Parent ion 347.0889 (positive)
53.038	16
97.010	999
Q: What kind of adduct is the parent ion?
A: [M+H]+
Q: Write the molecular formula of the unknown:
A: C17H18N2O2S2
Q: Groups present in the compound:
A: sulfonamide; benzene ring; pyridine; thiophene
Q: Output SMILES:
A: CCCN(Cc1ccsc1)S(=O)(=O)c1cccc2cccnc12
Q: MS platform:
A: Orbitrap ID-X
Q: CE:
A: 60% (normalized)
